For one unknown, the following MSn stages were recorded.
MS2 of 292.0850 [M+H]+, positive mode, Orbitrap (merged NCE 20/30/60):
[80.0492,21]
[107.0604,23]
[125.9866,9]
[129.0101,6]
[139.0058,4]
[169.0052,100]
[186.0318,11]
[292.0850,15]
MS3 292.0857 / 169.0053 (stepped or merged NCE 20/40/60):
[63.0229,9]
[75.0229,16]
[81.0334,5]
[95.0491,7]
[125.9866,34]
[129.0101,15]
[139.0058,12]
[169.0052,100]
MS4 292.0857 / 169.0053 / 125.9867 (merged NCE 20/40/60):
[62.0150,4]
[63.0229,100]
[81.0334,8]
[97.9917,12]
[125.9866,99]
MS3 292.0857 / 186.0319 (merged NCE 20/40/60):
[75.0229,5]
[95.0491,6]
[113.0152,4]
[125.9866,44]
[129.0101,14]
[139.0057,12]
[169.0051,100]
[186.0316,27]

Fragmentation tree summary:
C14H15ClN3O2+, minus C6H9N3 gives C8H6ClO2+, minus C2H3O gives C6H3ClO+
C14H15ClN3O2+, minus C6H6N2 gives C8H9ClNO2+
1. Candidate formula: C14H14ClN3O2
2. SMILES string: COc1cc(Cl)ccc1C(=O)N1CCc2nc[nH]c2C1
3. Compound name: 5-(4-CHLORO-2-METHOXYBENZOYL)-4,5,6,7-TETRAHYDRO-1H-IMIDAZO[4,5-C]PYRIDINE
